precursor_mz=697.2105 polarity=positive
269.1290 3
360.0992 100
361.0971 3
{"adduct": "[2M+Na]+", "formula": "C15H19N3O4S", "rdbe": "8", "instrument": "Bruker timsTOF Pro 2", "collision_energy": "20/40/60 eV combined", "ccs": "249.8"}
